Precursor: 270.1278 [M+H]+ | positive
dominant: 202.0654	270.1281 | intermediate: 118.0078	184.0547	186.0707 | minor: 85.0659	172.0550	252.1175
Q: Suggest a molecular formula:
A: C12H19N3O2S
Q: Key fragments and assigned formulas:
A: 202.0654 C7H12N3O2S+; 186.0707 C7H12N3OS+; 184.0547 C7H10N3OS+; 118.0078 C2H4N3OS+
Q: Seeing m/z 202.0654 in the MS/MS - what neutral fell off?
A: C5H8
Q: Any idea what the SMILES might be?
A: O=c1[nH]nc(SC2CCCC2)n1CC1CCCO1
Q: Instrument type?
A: Bruker timsTOF Pro 2
Q: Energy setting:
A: 20 eV
Q: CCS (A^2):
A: 161.8
